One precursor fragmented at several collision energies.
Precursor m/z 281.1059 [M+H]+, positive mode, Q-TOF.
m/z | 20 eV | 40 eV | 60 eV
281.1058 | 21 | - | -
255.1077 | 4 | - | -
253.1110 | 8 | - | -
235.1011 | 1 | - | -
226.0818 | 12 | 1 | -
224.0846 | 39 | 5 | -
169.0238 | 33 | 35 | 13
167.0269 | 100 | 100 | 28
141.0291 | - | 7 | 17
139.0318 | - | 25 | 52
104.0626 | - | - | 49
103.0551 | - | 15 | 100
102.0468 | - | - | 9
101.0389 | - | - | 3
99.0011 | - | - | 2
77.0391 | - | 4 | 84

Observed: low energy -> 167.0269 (C9H8ClO+) base peak; high energy -> 103.0551 (C8H7+) base peak.
Molecular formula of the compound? C14H17ClN2O2
Annotation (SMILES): Cc1cc(Cl)c(C(=O)N2CC(=O)NC(C)C2)cc1C
Record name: 4-(2-chloro-4,5-dimethylbenzoyl)-6-methylpiperazin-2-one
